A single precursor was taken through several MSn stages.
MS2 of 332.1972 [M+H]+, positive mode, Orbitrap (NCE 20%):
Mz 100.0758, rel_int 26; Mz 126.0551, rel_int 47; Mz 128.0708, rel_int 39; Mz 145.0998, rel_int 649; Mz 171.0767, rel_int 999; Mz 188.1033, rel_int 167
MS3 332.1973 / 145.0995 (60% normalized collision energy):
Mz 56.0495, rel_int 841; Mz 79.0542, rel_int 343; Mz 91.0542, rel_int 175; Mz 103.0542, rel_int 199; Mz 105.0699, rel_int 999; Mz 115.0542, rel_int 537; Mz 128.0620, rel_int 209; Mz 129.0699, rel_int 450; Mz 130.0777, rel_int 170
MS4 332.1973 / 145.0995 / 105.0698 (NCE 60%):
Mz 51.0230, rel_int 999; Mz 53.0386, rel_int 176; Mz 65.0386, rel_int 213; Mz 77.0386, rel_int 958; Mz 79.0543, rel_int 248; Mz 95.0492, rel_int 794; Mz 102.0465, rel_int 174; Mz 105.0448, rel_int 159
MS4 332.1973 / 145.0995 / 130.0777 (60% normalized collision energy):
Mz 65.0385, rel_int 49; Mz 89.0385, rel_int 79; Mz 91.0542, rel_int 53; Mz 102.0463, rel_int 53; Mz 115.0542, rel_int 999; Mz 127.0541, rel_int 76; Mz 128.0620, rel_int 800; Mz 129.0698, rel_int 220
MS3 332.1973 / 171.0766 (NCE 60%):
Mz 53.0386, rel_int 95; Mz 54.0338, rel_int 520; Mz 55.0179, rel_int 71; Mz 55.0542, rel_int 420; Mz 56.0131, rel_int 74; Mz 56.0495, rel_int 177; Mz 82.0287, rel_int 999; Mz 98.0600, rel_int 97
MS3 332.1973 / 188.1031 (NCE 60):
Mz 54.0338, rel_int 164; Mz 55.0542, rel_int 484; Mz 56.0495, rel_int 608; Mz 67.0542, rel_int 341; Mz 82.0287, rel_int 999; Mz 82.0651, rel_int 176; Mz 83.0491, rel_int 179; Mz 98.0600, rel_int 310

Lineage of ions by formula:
C18H26N3O3+, minus C11H15N gives C7H11N2O3+
C18H26N3O3+, minus C11H12 gives C7H14N3O3+
What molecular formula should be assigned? C18H25N3O3
Best-matching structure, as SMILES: O=C(NCC1CCC(C(N)=O)O1)NC1c2cc(C)ccc2CC1C
